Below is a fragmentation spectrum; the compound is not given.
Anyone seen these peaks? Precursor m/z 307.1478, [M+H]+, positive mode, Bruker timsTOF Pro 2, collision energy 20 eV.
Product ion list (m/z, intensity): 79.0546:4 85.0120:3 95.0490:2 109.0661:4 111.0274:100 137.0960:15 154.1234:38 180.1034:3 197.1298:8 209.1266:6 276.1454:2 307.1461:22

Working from [M+H]+: M = 307.1478 - 1.0073 = 306.1405 Da.
With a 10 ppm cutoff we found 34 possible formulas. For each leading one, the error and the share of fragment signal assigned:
C16H22N2O2S +1.1 ppm, 100%
C13H23FN2O3S -2.7 ppm, 100%
C12H18N8S +9.8 ppm, 99%
Coverage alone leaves C16H22N2O2S and C13H23FN2O3S tied. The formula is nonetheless C16H22N2O2S (+1.1 ppm, RDBE 7).
Candidate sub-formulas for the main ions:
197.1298 C10H17N2O2+, loss of C6H6S
154.1234 C9H16NO+, loss of C7H7NOS
137.0960 C9H13O+, loss of C7H10N2OS
111.0274 C6H7S+, loss of C10H16N2O2
109.0661 C7H9O+, loss of C9H14N2OS
Substructures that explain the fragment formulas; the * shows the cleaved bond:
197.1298 *NC(=O)NC1C2CCOC2C12CCC2
154.1234 *NC1C2CCOC2C12CCC2
137.0960 *C1C2CCOC2C12CCC2
111.0274 *Cc1ccc(C)s1
Assigned: 1-[(5-methylthiophen-2-yl)methyl]-3-{4-oxaspiro[bicyclo[3.2.0]heptane-6,1'-cyclobutan]-7-yl}urea / C16H22N2O2S / Cc1ccc(CNC(=O)NC2C3CCOC3C23CCC3)s1
